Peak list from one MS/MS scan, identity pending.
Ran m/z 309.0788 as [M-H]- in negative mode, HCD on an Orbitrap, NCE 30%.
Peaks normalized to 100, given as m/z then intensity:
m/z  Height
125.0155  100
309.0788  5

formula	C18H15ClN2O
rdbe	12
smiles	Cc1ccc2c(NC(=O)Cc3ccc(Cl)cc3)cccc2n1
